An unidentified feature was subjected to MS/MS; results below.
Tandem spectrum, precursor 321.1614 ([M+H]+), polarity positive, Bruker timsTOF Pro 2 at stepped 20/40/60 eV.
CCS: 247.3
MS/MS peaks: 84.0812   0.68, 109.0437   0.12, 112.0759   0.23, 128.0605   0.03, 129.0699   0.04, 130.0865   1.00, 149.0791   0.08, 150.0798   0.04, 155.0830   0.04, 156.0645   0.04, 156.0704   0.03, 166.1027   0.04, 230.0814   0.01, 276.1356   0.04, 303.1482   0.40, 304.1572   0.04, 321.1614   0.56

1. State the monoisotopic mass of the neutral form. 320.1536
2. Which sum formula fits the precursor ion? C17H22FN2O3+
3. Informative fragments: 109.0437 = fluorobenzyl; 84.0812 = tetrahydropyridinium (piperidine type)
4. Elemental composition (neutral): C17H21FN2O3
5. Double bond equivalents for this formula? 8
6. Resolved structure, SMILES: O=C(O)C1CCCN(C(=O)NC2CC(c3cccc(F)c3)C2)C1
